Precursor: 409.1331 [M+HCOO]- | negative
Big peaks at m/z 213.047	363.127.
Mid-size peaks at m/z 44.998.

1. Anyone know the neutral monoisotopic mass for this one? 364.1347
2. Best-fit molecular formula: C17H18F2N4O3
3. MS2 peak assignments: 363.127 C17H17F2N4O3-
4. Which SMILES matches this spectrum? Cc1noc(C2CCCN(C(=O)CNC(=O)c3ccc(F)c(F)c3)C2)n1
5. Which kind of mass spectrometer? Orbitrap ID-X
6. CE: 20% (normalized)
